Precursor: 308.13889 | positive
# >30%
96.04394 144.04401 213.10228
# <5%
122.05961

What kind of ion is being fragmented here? [M+H]+. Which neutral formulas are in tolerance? C15H21ClF3N (+0.5 ppm), C18H17N3O2 (-1.5 ppm), C9H19FN7O2P (-1.9 ppm), C10H19ClFN7O (-2.4 ppm); 15 CHNOPSFCl formulas within 5 ppm. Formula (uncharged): C18H17N3O2. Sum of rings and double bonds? 12. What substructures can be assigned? amide; pyridine; pyrrolidine. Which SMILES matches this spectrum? O=C(c1cc2ccccn2c1)N1CCC(Oc2ccncc2)C1. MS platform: Orbitrap ID-X. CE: NCE 30.
